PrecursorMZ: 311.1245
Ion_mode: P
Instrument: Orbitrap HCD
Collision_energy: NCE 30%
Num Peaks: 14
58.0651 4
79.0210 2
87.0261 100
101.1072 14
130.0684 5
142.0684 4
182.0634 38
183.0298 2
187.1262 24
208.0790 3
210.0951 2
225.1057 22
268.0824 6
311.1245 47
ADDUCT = [M+H]+
NEUTRAL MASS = 310.1174
FORMULA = C15H22N2OS2
RDBE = 6
SMILES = O=C(Cc1ccsc1)N1CCCN(C2CCSC2)CC1
